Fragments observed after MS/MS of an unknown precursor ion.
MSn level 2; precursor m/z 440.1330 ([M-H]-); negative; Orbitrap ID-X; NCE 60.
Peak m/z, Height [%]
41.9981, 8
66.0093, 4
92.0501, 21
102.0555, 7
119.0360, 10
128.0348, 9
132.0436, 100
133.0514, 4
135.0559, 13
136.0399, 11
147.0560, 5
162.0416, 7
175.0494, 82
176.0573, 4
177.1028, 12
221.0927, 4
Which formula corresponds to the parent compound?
C19H19N7O6
Pathway/superclass/class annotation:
Alkaloids > Pseudoalkaloids > pteridine alkaloids
Translate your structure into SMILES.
Nc1nc(=O)c2nc(CNc3ccc(C(=O)NC(CCC(=O)O)C(=O)O)cc3)cnc2[nH]1
Q: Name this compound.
2-((4-((2-Amino-4-Oxo-1H-Pteridin-6-Yl)Methylamino)Benzoyl)Amino)Pentanedioic Acid
Detected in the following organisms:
Arabidopsis thaliana, Angelica sinensis and others
